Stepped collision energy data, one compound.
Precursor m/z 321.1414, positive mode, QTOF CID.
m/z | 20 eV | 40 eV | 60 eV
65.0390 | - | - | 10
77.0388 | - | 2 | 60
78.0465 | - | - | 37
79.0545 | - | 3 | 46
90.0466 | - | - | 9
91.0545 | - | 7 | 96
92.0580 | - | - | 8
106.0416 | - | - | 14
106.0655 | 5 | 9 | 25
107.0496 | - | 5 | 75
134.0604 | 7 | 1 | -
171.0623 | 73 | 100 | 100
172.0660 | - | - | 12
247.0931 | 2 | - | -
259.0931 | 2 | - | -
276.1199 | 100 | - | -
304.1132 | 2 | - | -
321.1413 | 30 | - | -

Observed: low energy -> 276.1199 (C16H16F2NO+) base peak; high energy -> 171.0623 (C9H9F2O+) base peak.
Precursor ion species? [M+H]+. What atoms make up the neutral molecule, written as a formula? C17H18F2N2O2. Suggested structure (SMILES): NC(=O)C(NCc1cccc(OCC(F)F)c1)c1ccccc1.
